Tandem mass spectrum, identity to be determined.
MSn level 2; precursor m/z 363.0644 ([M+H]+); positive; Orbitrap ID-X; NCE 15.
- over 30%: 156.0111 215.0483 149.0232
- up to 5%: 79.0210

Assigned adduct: [M+H]+. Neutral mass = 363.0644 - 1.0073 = 362.0571 Da.
Accurate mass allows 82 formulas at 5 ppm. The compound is C16H14N2O6S (-0.4 ppm, 11 rings plus double bonds).
Sub-formulas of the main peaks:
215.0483 C8H11N2O3S+, loss of C8H4O3
156.0111 C6H6NO2S+, loss of C10H9NO4
149.0232 C8H5O3+, loss of C8H10N2O3S
Suggested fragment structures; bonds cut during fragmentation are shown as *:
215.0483 *Nc1ccc(S(=O)(=O)NC(C)=O)cc1
149.0232 *C(=O)c1ccccc1C(=O)O
On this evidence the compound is Phthalylsulfacetamide (C16H14N2O6S), SMILES CC(=O)NS(=O)(=O)c1ccc(NC(=O)c2ccccc2C(=O)O)cc1.
